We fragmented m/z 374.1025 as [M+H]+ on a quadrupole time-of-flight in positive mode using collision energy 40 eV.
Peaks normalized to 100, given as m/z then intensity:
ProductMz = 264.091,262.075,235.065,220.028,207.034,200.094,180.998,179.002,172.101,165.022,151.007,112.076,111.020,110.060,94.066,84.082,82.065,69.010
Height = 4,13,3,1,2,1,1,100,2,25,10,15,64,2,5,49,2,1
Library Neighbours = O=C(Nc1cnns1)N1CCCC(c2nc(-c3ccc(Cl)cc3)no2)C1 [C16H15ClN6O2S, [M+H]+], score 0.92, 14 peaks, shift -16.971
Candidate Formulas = C17H16ClN5O3 (+2.8 ppm), C15H12FN7O4 (+4.7 ppm), C15H20NO8P (+6.9 ppm), C18H19N3O2S2 (+9.0 ppm); 120 CHNOPSFCl formulas within 10 ppm
Formula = C17H16ClN5O3
Fragments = 262.075 C13H13ClN3O+; 179.002 C8H4ClN2O+; 165.022 C8H6ClN2+; 151.007 C7H4ClN2+; 112.076 C6H10NO+; 111.020 C4H3N2O2+; 94.066 C6H8N+; 84.082 C5H10N+
Groups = urea; benzene ring; piperidine; aryl chloride
Smiles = O=C(Nc1ccon1)N1CCCC(c2nc(-c3ccc(Cl)cc3)no2)C1
Name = 3-[3-(4-chlorophenyl)-1,2,4-oxadiazol-5-yl]-N-(1,2-oxazol-3-yl)piperidine-1-carboxamide
